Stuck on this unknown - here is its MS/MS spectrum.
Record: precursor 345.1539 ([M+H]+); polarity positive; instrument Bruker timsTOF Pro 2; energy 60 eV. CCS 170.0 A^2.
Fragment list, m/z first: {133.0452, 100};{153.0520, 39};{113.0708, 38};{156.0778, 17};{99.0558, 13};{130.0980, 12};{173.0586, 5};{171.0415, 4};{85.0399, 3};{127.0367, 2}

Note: [M+H]+ assumed; M = 345.1539 - 1.0073 = 344.1466 Da.
Elemental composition C15H19F3N4O2 (+1.8 ppm, RDBE 7), picked from 65 formulas within 10 ppm.
Candidate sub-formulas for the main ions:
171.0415 C9H6F3+, loss of C6H14N4O2
156.0778 C6H10N3O2+, loss of C9H10F3N
133.0452 C9H6F+, loss of C6H14F2N4O2
130.0980 C5H12N3O+, loss of C10H8F3NO
113.0708 C5H9N2O+, loss of C10H11F3N2O
99.0558 C4H7N2O+, loss of C11H13F3N2O
Fragment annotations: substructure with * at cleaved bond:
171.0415 *CCc1ccc(C(F)(F)F)cc1
156.0778 *C(=O)N1CC(NC(=O)NC)C1
130.0980 *N1CC(NC(=O)NC)C1
In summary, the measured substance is FC(F)(F)c1ccc(CCNC(=O)N2CC(NC(=O)NC)C2)cc1, of composition C15H19F3N4O2.
Heads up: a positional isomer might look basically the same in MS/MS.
